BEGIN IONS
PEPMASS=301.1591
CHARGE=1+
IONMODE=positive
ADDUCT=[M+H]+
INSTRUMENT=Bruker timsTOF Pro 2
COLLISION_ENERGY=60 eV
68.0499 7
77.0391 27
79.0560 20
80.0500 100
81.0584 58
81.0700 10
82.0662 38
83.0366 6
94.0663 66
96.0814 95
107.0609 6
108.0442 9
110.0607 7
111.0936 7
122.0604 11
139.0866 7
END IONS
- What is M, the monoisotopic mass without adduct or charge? 300.1508
- Formula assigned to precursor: C14H25N2O3S+
- What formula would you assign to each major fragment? 96.0814 C6H10N+, 94.0663 C6H8N+, 82.0662 C5H8N+, 81.0584 C5H7N+, 80.0500 C5H6N+
- m/z 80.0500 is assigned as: C5H6N+
- Precursor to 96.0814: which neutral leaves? C8H15NO3S
- Formula: C14H24N2O3S
- Rings/DBs: 4
- Detected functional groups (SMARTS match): sulfonamide
- Best-matching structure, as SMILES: Cc1noc(C)c1CC(C)NS(=O)(=O)C1(C(C)C)CC1
